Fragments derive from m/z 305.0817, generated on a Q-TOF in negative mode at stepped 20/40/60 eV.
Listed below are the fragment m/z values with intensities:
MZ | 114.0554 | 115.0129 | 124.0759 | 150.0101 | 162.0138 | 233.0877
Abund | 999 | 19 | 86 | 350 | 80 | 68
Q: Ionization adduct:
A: [M-H]-
Q: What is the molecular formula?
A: C14H15ClN4O2
Q: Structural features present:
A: carboxylic acid; tertiary amine; benzene ring; pyrrolidine; aryl chloride
Q: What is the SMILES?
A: c1cc(Cl)ccc1-n1cc(CN2CCCC2C(=O)O)nn1
